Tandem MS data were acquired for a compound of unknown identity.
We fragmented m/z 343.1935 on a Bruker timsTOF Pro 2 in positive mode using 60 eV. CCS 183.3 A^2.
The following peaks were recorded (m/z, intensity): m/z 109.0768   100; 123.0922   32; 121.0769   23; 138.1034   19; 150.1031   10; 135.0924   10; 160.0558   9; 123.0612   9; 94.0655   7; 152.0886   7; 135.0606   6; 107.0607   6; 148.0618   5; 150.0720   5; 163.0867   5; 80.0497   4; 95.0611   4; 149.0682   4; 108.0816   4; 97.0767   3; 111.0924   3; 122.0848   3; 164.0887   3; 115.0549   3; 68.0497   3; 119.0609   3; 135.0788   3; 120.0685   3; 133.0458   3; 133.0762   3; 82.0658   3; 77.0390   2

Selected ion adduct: [M+H]+. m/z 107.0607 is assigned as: C6H7N2+. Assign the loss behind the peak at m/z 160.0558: C9H17N3O. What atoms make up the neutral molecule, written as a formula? C19H23FN4O. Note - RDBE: 10. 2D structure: N1(C(=O)C2CNCC2c2cnn(C)c2C)CCc2cc(F)ccc2C1. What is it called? 2-[(3R,4S)-4-(1,5-dimethyl-1H-pyrazol-4-yl)pyrrolidine-3-carbonyl]-6-fluoro-1,2,3,4-tetrahydroisoquinoline.
